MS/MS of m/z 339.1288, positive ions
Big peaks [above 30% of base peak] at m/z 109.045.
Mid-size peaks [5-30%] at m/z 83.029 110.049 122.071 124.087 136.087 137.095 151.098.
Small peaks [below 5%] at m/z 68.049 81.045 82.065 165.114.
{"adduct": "[M+H]+", "neutral_mass": "338.1213", "formula": "C15H19FN4O2S", "fragments": "136.087 C7H10N3+, 124.087 C6H10N3+, 122.071 C6H8N3+, 109.045 C7H6F+", "diagnostic_ions": "109.045 = fluorobenzyl", "rdbe": "8", "groups": "sulfonamide, benzene ring, aryl fluoride", "smiles": "CN(Cc1nnc(C2CC2)n1C)S(=O)(=O)Cc1ccccc1F", "instrument": "Bruker timsTOF Pro 2", "collision_energy": "60 eV", "ccs": "173.6"}
